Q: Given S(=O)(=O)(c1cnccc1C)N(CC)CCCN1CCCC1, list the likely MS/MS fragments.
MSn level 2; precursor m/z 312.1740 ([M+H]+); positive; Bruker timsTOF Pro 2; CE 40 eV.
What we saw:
ion 84.082: 100
ion 92.050: 48
ion 96.082: 63
ion 98.097: 8
ion 110.062: 6
ion 111.105: 23
ion 112.113: 38
ion 156.012: 18
ion 168.026: 68
ion 213.069: 32
ion 312.173: 10
